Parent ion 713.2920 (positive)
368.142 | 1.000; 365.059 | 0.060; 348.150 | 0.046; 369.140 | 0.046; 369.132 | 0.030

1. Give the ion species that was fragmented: [2M+Na]+
2. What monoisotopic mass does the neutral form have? 345.1511
3. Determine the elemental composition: C18H23N3O2S
4. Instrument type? Bruker timsTOF Pro 2
5. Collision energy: 40 eV
6. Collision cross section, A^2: 263.4
